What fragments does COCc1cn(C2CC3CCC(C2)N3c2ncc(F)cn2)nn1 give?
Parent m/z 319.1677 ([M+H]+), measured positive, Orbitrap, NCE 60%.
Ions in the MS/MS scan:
strong (>30%): 67.054 93.070 114.046 126.046 178.078
medium (5-30%): 65.039 91.054 95.049 150.046 152.062 164.062 165.070 206.109
weak (<5%): 41.039 105.045 138.046 140.062
